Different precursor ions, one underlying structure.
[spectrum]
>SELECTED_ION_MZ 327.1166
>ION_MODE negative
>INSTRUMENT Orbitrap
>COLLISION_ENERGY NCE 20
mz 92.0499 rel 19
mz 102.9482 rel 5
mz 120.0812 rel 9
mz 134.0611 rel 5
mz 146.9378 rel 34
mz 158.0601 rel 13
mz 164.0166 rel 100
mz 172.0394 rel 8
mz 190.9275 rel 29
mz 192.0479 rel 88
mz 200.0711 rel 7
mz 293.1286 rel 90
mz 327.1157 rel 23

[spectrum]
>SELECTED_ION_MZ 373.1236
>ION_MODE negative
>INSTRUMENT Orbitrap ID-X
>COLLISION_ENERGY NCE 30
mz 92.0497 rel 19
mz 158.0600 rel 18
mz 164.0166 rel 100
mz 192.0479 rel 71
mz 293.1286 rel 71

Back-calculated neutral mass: 328.1239 from 327.1166 as [M-H]-; 328.1254 from 373.1236 as [M+HCOO]-.
FORMULA	C18H20N2O2S
SMILES	Cc1ccc(NC(=O)CSCC(=O)Nc2ccccc2)c(C)c1
